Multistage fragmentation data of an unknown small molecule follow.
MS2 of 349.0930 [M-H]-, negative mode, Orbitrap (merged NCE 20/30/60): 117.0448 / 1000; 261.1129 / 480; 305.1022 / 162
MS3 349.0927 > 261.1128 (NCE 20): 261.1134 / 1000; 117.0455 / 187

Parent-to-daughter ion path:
C18H13N4O4- -(C2O4)-> C16H13N4-
Top-ranked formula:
C18H14N4O4
Any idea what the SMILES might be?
O=C(O)c1cccc(Nc2ccnc(Nc3ccccc3C(=O)O)n2)c1
